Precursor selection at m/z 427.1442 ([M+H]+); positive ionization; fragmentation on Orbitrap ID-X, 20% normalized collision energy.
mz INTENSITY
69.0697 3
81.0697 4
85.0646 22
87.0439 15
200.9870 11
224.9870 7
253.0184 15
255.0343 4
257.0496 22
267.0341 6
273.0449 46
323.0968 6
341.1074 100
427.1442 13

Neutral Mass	426.1365
Formula	C22H28Cl2O4
Rdbe	8
Class	Indanes / Indanones
Groups	carboxylic acid; ketone; benzene ring; aryl chloride
Smiles	CCCCC1(C2CCCC2)Cc2cc(OCCCC(=O)O)c(Cl)c(Cl)c2C1=O
Name	DCPIB
